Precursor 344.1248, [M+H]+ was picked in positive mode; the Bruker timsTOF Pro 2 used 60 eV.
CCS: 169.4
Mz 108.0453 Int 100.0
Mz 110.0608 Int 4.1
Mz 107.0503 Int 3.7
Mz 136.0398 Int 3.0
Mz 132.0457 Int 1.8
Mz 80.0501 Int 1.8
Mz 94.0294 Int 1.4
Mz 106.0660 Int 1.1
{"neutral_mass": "343.1168", "formula": "C17H17N3O5", "name": "2-{2-[4-(1-methyl-6-oxo-1,6-dihydropyridine-2-amido)phenyl]acetamido}acetic acid", "smiles": "Cn1c(C(=O)Nc2ccc(CC(=O)NCC(=O)O)cc2)cccc1=O"}
